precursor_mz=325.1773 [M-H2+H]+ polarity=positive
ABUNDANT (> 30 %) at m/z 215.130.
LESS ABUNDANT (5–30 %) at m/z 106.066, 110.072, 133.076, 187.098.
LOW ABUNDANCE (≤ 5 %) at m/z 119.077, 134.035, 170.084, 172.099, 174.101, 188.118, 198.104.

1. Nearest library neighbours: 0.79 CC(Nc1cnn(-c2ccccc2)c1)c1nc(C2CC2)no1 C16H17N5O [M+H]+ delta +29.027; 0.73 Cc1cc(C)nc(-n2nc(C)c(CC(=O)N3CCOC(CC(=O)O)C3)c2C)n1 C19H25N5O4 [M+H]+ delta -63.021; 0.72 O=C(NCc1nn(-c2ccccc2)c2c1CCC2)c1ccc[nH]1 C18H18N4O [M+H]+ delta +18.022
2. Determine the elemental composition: C17H22N6O
3. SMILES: Cc1nnc(N2CC3CCCC3(c3nnc(C4CC4)o3)C2)nc1C
4. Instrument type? Bruker timsTOF Pro 2
5. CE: 40 eV
6. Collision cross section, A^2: 185.0
